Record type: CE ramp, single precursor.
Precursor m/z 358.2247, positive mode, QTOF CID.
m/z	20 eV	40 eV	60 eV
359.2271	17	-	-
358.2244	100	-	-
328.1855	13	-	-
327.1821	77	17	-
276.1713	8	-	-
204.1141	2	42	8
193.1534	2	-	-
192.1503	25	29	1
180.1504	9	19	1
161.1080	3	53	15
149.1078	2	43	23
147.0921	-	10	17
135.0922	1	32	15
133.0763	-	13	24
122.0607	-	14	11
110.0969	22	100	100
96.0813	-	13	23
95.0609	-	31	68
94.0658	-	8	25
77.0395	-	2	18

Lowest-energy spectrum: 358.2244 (C19H28N5O2+) on top. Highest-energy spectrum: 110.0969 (C7H12N+) on top.
Which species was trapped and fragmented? [M+H]+. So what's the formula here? C19H27N5O2. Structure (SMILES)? CN1CCCC(CNC(=O)c2noc3c2CCCC3)C1c1ccnn1C.
